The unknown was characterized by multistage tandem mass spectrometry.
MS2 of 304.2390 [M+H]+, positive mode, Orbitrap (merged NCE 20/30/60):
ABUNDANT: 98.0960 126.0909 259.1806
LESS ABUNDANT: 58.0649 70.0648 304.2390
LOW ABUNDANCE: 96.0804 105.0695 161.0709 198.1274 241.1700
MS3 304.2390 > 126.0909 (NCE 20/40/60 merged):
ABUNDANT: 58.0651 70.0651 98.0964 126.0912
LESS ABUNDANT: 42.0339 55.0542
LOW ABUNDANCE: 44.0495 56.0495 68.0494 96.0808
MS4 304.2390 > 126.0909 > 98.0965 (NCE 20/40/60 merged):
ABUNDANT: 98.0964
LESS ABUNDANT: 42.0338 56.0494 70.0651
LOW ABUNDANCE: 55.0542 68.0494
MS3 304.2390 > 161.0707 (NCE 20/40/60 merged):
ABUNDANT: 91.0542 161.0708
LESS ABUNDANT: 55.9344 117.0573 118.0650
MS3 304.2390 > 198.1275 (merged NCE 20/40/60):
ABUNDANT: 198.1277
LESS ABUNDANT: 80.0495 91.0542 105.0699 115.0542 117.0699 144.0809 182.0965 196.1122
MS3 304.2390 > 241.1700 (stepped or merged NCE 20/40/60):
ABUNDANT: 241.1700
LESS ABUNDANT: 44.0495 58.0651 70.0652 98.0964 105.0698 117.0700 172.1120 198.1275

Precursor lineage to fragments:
C18H30N3O+ -(C11H18N2)-> C7H12NO+ -(CO)-> C6H12N+
C18H30N3O+ -(C4H14N2O)-> C14H16N+
C18H30N3O+ -(C2H9NO)-> C16H21N2+
Give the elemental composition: C18H29N3O. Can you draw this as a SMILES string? Cc1ccc(C(CNC(=O)C2CCCN(C)C2)N(C)C)cc1.
